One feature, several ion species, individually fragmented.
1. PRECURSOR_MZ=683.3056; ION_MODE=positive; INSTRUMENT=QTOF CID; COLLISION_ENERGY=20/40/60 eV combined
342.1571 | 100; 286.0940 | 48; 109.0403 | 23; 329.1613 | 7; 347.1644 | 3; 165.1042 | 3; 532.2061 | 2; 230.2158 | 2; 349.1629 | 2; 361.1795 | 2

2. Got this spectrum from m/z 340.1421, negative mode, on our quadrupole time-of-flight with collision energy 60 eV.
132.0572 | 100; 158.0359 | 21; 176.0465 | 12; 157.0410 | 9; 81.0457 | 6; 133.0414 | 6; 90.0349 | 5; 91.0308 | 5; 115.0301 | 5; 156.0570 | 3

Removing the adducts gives 341.1492 from 683.3056 as [2M+H]+, 341.1494 from 340.1421 as [M-H]-.
{"formula": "C17H19N5O3", "fragments": "from the [M-H]- precursor, 176.0465 C8H6N3O2-, 158.0359 C8H4N3O-, 133.0414 C7H5N2O-, 132.0572 C7H6N3-, 81.0457 C4H5N2-", "smiles": "Cc1cc(C(=O)Nc2cccc(-c3noc(=O)[nH]3)c2)nn1C(C)(C)C"}
